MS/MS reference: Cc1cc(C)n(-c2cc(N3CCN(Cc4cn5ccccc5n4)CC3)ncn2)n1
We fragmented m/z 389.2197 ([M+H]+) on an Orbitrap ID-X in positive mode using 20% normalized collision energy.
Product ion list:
- above 30% of base peak: 389.219
- 5-30%: 131.060 216.124
